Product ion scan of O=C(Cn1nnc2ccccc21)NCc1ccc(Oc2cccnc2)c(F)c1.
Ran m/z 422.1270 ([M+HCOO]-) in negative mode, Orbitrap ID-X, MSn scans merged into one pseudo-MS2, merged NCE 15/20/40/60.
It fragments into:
**+++ (>30%)** 118.041 [C6H4N3-],376.121 [C20H15FN5O2-]
**++ (5-30%)** 92.051,243.057 [C13H8FN2O2-]
**+ (<5%)** 44.998,164.015 [C8H3FNO2-],165.023,215.063 [C12H8FN2O-]
